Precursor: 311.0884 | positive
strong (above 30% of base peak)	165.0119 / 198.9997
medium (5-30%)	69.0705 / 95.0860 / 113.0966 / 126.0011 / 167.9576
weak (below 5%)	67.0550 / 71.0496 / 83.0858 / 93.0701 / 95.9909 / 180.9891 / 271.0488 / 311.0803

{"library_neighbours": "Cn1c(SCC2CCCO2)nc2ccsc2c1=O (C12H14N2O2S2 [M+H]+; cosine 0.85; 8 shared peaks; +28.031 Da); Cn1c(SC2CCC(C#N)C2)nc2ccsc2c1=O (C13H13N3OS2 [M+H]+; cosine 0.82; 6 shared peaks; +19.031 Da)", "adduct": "[M+H]+", "candidate_formulas": "C14H18N2O2S2 (+0.5 ppm), C14H15F5S (-1.1 ppm), C8H15ClF4N4O2 (-2.7 ppm), C14H12F6O (+6.1 ppm), C6H14F4N6O2S (-7.7 ppm); 68 CHNOPSFCl formulas within 10 ppm", "formula": "C14H18N2O2S2", "fragments": "198.9997 C7H7N2OS2+, 165.0119 C7H5N2OS+, 95.0860 C7H11+", "rdbe": "7", "smiles": "CC(Sc1nc2ccsc2c(=O)n1C)C1CCOCC1", "instrument": "Bruker timsTOF Pro 2", "collision_energy": "40 eV", "ccs": "165.7"}
